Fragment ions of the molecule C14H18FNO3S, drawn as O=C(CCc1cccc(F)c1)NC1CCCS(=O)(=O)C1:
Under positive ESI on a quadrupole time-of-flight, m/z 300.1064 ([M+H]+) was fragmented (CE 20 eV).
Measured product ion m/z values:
INTENSE [30-100%]: 123.061 [C8H8F+] / 150.059 [C5H12NO2S+] / 151.056 [C9H8FO+]. MODERATE [5-30%]: 300.107 [C14H19FNO3S+]. FAINT [0-5%]: 103.055 [C8H7+] / 133.032 [C5H9O2S+].
